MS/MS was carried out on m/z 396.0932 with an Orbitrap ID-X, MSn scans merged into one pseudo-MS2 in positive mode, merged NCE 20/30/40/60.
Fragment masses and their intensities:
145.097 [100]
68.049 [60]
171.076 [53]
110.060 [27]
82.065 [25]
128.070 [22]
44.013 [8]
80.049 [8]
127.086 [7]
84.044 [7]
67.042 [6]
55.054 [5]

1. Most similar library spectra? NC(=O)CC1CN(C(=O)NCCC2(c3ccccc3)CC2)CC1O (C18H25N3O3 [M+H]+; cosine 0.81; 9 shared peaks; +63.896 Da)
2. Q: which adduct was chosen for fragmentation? [M+H]+
3. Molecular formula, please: C17H22BrN3O3
4. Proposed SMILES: NC(=O)CC1CN(C(=O)NCC2(c3cccc(Br)c3)CC2)CC1O
